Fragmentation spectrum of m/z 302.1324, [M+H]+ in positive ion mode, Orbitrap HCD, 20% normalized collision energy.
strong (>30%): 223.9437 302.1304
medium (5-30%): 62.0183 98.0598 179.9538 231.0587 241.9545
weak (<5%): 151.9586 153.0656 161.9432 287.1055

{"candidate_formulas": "C10H18F3N3O4 (+0.6 ppm), C16H19N3OS (+0.8 ppm), C14H24NO2PS (-4.7 ppm); 14 CHNOPSFCl formulas within 5 ppm", "formula": "C16H19N3OS", "fragments": "231.0587 C12H11N2OS+; 98.0598 C5H8NO+", "neutral_losses": "C4H9N (pyrrolidine) to 231.0587", "groups": "amide; benzene ring; pyrrolidine; thiazole", "smiles": "CN(C)c1nc(-c2ccccc2)c(C(=O)N2CCCC2)s1", "name": "N,N-dimethyl-4-phenyl-5-(1-pyrrolidinylcarbonyl)-1,3-thiazol-2-amine"}
